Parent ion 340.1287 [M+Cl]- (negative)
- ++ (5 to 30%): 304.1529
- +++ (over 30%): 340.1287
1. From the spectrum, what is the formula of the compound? C13H19N7O2
2. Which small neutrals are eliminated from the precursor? ClH (hydrogen chloride) to 304.1529
3. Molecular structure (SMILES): COCc1nc2n(n1)CC(NC(=O)Nc1cnn(C)c1)CC2
4. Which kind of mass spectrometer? Orbitrap ID-X
5. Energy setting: 15% (normalized)
